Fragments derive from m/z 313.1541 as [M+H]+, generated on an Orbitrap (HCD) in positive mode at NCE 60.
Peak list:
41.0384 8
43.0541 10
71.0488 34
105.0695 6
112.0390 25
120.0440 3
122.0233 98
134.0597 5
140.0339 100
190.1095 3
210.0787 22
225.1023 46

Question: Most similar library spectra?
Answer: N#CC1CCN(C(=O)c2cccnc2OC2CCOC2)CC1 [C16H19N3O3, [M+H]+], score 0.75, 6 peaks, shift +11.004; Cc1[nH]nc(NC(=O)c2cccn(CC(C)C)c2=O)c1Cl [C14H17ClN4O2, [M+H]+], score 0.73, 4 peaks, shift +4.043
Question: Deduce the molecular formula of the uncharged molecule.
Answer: C18H20N2O3
Question: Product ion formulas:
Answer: 225.1023 C14H13N2O+, 122.0233 C6H4NO2+, 71.0488 C4H7O+
Question: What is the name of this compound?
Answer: N-(3,4-dimethylphenyl)-2-(oxolan-3-yloxy)pyridine-3-carboxamide
Question: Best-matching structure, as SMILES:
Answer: Cc1ccc(NC(=O)c2cccnc2OC2CCOC2)cc1C
